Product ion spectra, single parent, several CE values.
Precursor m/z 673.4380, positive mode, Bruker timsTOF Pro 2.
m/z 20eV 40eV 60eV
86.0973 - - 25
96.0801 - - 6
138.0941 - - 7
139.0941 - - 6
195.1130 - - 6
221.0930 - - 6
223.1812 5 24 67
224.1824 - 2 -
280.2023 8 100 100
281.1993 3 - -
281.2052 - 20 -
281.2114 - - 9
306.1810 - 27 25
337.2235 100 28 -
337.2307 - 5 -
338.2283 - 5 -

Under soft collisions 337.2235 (C17H29N4O3+) leads; under hard collisions 280.2023 (C15H26N3O2+) leads.
Question: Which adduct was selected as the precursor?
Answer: [2M+H]+
Question: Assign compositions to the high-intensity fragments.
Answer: 337.2235 C17H29N4O3+; 306.1810 C16H24N3O3+; 280.2023 C15H26N3O2+; 223.1812 C13H23N2O+; 86.0973 C5H12N+
Question: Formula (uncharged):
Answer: C17H28N4O3
Question: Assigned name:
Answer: 3-methyl-1-{2-oxo-2-[1-(piperidine-1-carbonyl)-6-azaspiro[2.5]octan-6-yl]ethyl}urea
Question: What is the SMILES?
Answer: CNC(=O)NCC(=O)N1CCC2(CC1)CC2C(=O)N1CCCCC1
